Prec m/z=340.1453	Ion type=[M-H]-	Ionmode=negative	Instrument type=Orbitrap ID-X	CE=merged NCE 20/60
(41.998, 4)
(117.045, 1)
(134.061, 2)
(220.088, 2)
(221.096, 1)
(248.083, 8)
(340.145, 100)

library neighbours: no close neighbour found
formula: C22H19N3O
precursor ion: C22H18N3O-
smiles: c1(NC(=O)c2cccc(C)c2)c(-c2ccccc2)nc2cc(C)ccn12
